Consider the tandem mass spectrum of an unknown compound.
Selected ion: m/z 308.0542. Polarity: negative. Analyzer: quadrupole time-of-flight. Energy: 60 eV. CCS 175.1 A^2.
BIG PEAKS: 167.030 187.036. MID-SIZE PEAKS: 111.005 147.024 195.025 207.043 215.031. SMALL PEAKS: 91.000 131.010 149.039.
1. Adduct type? [M-H]-
2. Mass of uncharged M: 309.0613
3. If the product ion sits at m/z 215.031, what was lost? C2H4FNO2
4. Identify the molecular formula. C15H10F3NO3
5. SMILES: O=C(O)CNC(=O)c1ccc(-c2cc(F)c(F)c(F)c2)cc1
6. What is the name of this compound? 2-({3',4',5'-trifluoro-[1,1'-biphenyl]-4-yl}formamido)acetic acid
